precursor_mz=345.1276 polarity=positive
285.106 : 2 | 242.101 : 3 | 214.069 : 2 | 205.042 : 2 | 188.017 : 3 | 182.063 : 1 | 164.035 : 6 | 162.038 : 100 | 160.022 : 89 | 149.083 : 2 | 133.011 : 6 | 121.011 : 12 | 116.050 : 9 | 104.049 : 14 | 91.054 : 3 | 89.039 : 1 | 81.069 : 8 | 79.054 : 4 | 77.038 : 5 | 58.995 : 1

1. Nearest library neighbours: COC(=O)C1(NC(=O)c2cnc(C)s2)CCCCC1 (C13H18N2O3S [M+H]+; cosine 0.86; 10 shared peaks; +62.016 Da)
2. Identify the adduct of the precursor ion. [M+H]+
3. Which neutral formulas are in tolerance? C8H16ClF3N10 (+0.9 ppm), C12H19F3N2O6 (+2.3 ppm), C18H20N2O3S (+2.5 ppm), C9H25N6O2PS2 (-4.3 ppm); 81 CHNOPSFCl formulas within 10 ppm
4. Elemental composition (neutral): C18H20N2O3S
5. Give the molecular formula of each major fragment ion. 162.038 C9H8NS+; 160.022 C9H6NS+; 104.049 C7H6N+; 81.069 C6H9+; 77.038 C6H5+
6. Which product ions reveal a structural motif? 77.038 = phenyl
7. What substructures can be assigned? ester; amide; methoxy; benzene ring; thiazole
8. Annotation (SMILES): COC(=O)C1(NC(=O)c2cnc(-c3ccccc3)s2)CCCCC1
9. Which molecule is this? methyl 1-(2-phenyl-1,3-thiazole-5-amido)cyclohexane-1-carboxylate
10. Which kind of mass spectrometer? Bruker timsTOF Pro 2
11. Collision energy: 60 eV
12. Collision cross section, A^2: 188.9
